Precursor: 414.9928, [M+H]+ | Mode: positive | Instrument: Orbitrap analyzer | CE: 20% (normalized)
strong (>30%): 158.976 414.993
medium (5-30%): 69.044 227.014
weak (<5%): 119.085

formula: C18H14Cl4N2O
name: Miconazole
smiles: Clc1ccc(COC(Cn2ccnc2)c2ccc(Cl)cc2Cl)c(Cl)c1
